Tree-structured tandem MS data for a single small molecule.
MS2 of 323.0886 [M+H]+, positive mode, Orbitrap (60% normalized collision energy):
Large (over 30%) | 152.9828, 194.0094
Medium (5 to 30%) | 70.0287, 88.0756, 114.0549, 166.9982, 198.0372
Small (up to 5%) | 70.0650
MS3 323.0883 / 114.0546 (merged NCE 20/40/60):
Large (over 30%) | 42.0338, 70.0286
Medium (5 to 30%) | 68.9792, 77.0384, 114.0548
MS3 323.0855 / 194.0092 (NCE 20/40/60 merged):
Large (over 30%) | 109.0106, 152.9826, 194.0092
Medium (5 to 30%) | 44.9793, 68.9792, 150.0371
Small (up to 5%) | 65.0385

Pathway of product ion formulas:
C15H19N2O2S2+, minus C10H11NS2 gives C5H8NO2+
C15H19N2O2S2+, minus C6H11NO2 gives C9H8NS2+
formula: C15H18N2O2S2
smiles: Cc1nc(-c2cccs2)c(CCC(=O)N2CCOCC2)s1
